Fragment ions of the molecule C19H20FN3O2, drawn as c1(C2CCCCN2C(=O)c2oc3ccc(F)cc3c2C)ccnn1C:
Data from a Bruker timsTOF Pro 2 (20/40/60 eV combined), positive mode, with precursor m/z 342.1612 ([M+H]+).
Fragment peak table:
strong (>30%): 177.036 342.162
medium (5-30%): 83.061 101.039 121.046 260.109
